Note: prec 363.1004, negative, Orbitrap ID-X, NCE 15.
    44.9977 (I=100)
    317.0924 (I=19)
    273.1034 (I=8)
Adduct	[M+HCOO]-
Neutral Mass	318.1016
Formula	C16H15FN2O4
Fragments	273.1034 C15H14FN2O2-; 44.9977 CHO2-
Smiles	CC1COc2c(C3(N)CC3)c(F)cc3c(=O)c(C(=O)O)cn1c23
Name	Pazufloxacin
